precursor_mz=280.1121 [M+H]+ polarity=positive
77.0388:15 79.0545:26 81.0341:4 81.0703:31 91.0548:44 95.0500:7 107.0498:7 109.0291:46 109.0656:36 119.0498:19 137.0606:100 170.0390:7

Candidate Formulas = C13H17N3O2S (+2.4 ppm), C8H12F3N7O (-2.6 ppm), C7H17ClF3N5O (-9.1 ppm); 24 CHNOPSFCl formulas within 10 ppm
Formula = C13H17N3O2S
Fragments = 170.0390 C6H8N3OS+; 137.0606 C8H9O2+; 119.0498 C8H7O+; 109.0656 C7H9O+; 91.0548 C7H7+; 81.0703 C6H9+; 79.0545 C6H7+; 77.0388 C6H5+
Smiles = CC(C)c1nnc(NC(=O)c2occc2C(C)C)s1
Instrument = Bruker timsTOF Pro 2
Collision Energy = 40 eV
Ccs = 167.2
